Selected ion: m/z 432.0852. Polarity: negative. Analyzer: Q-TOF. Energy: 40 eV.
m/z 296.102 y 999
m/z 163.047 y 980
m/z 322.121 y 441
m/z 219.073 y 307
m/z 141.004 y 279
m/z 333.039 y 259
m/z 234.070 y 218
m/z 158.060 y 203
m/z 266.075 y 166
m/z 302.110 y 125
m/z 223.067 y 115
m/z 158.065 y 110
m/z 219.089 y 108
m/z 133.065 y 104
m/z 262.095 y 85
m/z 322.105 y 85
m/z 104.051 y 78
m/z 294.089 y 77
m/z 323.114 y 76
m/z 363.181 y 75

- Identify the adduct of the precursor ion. [M+HCOO]-
- Formulas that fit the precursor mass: C16H16F3N3O3S (+1.4 ppm), C16H14ClN7O3 (+6.0 ppm), C18H15ClFN5O2 (-7.3 ppm); 165 CHNOPSFCl formulas within 10 ppm
- Determine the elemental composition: C16H16F3N3O3S
- Label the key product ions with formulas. 302.110 C16H14F2N3O-, 296.102 C14H13F3N3O-, 163.047 C6H6F3N2-, 104.051 C7H6N-
- Substructures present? amide, sulfone, benzene ring, pyrazole, trifluoromethyl
- SMILES: Cc1nn(CC(F)(F)F)cc1C(=O)N1CCS(=O)(=O)c2ccccc2C1
